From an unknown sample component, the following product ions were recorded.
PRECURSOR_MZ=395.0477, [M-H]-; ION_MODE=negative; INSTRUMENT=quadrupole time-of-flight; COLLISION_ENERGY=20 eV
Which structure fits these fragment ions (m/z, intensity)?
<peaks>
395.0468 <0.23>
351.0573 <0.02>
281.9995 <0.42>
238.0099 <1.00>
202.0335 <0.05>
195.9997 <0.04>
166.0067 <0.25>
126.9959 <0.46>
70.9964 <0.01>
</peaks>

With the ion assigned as [M-H]-, the free molecule has mass 395.0477 + 1.0073 = 396.0550.
Formula: C17H17ClN2O5S, +0.8 ppm, RDBE 10 (one of 231 candidates at 10 ppm).
Key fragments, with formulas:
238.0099 C11H9ClNOS-, loss of C6H7NO4
202.0335 C11H8NOS-, loss of C6H8ClNO4
195.9997 C9H7ClNS-, loss of C8H9NO5
126.9959 C6H4ClO-, loss of C11H12N2O4S
Here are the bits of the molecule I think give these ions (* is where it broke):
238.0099 *c1sc(COc2ccc(Cl)cc2)nc1C
202.0335 *c1ccc(OCc2nc(C)c(*)s2)cc1
126.9959 *Oc1ccc(Cl)cc1
Everything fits Cc1nc(COc2ccc(Cl)cc2)sc1C(=O)N1CCOCC1C(=O)O, a C17H17ClN2O5S molecule.
